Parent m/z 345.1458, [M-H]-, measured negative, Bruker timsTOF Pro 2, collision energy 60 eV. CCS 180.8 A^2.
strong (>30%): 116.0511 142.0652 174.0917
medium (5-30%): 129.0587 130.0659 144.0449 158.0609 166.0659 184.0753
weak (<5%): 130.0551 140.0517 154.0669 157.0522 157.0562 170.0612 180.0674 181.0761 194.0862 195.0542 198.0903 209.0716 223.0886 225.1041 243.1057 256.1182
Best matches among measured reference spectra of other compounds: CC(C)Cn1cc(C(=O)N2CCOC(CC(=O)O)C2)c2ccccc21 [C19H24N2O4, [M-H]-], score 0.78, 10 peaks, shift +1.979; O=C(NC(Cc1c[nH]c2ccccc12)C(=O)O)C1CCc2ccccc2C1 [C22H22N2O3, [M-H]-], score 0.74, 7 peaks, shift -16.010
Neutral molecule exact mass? 346.1529
What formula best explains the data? C18H22N2O5
Main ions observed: 174.0917 C11H12NO-, 142.0652 C10H8N-, 116.0511 C8H6N-
Substance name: 2-{4-[1-(2-methoxyethyl)-1H-indole-3-carbonyl]morpholin-2-yl}acetic acid
Resolved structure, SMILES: COCCn1cc(C(=O)N2CCOC(CC(=O)O)C2)c2ccccc21
